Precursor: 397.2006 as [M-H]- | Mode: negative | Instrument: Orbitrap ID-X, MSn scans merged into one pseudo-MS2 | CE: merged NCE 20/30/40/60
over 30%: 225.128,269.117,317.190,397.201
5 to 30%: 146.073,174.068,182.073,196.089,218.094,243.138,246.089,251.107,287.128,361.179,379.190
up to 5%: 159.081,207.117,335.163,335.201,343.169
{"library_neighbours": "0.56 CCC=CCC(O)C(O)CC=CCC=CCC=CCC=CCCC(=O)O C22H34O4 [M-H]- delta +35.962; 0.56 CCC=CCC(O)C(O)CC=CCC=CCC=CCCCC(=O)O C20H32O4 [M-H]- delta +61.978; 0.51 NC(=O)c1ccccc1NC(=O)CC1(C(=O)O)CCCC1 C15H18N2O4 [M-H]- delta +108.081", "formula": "C24H30O5", "class": "Fatty alcohols", "smiles": "CC#CCC(C)C(O)C=CC1C(O)CC2Oc3c(CCCC(=O)O)cccc3C21", "name": "beraprost"}
